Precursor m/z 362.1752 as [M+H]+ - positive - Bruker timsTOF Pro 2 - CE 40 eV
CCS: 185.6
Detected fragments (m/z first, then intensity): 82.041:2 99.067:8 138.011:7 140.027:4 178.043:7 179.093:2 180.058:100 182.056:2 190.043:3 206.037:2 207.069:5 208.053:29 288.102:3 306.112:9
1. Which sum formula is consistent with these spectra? C18H24ClN5O
2. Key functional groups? amide, aniline nitrogen, benzene ring, pyrrolidine, aryl chloride
3. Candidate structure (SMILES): CC(C)(C)n1ncnc1CNC(=O)C1CCN(c2ccccc2Cl)C1
